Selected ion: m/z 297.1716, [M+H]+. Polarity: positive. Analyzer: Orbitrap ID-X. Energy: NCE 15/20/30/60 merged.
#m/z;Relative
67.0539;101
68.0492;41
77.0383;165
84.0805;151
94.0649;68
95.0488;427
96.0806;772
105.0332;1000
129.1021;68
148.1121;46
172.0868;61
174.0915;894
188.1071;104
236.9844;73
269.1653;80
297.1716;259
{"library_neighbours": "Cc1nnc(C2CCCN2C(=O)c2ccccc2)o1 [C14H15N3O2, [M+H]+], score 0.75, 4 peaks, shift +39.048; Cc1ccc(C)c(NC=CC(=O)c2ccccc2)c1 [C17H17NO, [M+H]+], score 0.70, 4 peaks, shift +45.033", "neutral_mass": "296.1637", "formula": "C17H20N4O", "precursor_ion": "C17H21N4O+", "smiles": "O=C(c1ccccc1)N1CCC(Cn2cc(C3CC3)nn2)C1"}
